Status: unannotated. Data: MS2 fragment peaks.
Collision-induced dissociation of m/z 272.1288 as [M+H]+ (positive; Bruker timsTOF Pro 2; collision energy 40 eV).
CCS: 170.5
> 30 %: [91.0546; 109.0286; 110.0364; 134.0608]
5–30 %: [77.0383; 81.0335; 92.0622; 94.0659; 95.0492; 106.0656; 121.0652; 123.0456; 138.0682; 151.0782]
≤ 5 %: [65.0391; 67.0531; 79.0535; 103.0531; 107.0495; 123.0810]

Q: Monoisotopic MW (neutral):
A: 271.1208
Q: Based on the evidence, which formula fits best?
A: C16H17NO3
Q: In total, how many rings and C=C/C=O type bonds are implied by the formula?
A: 9
Q: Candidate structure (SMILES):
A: CCOc1ccc(OCC(=O)Nc2ccccc2)cc1
Q: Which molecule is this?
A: 2-(4-ethoxyphenoxy)-N-phenylacetamide
